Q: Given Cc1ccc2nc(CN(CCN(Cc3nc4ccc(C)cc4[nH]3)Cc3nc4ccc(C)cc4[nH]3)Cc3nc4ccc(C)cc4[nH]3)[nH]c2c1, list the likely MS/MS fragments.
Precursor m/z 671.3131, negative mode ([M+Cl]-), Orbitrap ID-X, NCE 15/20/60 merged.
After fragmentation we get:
ProductMz,intensity,annotation
145.077,0.02,C9H9N2-
160.088,0.03,C9H10N3-
201.114,0.02,
203.130,1.00,
347.197,0.26,C20H23N6-
635.334,0.48,C38H39N10-
